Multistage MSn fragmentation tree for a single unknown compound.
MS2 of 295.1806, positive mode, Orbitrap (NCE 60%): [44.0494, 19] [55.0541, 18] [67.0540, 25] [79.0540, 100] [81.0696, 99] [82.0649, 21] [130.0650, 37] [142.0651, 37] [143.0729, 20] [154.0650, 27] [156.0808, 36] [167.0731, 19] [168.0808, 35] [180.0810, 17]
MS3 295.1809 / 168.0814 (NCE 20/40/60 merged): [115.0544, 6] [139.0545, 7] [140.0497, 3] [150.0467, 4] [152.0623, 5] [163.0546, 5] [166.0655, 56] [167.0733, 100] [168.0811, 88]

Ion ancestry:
C19H23N2O+, minus C7H13NO gives C12H10N+
{"adduct": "[M+H]+", "formula": "C19H22N2O", "class": "Cinchona alkaloids", "np_class": "Alkaloids / Tryptophan alkaloids", "smiles": "C1C(C=C)C2CCN1C(C(O)c1ccnc3ccccc13)C2", "reported_from": "Cinchona calisaya, Cinchona pubescens, Ciliosemina pedunculata and others"}
